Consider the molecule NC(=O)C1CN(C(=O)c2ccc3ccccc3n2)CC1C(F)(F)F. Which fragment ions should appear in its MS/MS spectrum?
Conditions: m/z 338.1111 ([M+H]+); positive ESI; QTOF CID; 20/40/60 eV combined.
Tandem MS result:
128.050 [100%] "C9H6N+"
338.112 [46%] "C16H15F3N3O2+"
156.045 [6%] "C10H6NO+"
101.039 [5%]
174.056 [5%]
Ion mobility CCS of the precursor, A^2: 167.2
